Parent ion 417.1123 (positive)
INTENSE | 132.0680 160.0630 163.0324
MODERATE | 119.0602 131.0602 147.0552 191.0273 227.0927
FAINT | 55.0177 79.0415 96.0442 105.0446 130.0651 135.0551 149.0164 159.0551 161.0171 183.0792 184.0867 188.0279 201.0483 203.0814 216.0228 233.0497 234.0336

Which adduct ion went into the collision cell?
[M+H]+
Neutral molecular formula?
C21H16N6O2S
Assign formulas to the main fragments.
163.0324 C8H7N2S+, 160.0630 C9H8N2O+, 132.0680 C8H8N2+
Please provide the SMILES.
Cc1ccc(-c2cc3c(=O)[nH]nc(SCc4cc(=O)n5ccccc5n4)n3n2)cc1
Instrument:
Orbitrap ID-X
Energy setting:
NCE 60
